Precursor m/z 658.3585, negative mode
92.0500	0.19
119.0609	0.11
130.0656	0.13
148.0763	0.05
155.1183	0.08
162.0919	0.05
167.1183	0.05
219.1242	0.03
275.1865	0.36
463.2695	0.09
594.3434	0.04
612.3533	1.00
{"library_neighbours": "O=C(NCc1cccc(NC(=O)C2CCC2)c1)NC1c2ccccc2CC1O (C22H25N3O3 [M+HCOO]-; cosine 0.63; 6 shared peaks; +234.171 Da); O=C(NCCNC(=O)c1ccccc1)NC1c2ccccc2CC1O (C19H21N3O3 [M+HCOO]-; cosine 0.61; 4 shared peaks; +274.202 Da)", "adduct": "[M+HCOO]-", "neutral_mass": "613.3628", "formula": "C36H47N5O4", "neutral_losses": "CH2O2 (formic acid from the adduct) to 612.3533", "smiles": "CC(C)(C)NC(=O)C1CN(Cc2cccnc2)CCN1CC(O)CC(Cc1ccccc1)C(=O)NC1c2ccccc2CC1O", "name": "indinavir", "instrument": "Orbitrap ID-X", "collision_energy": "merged NCE 15/20/60"}
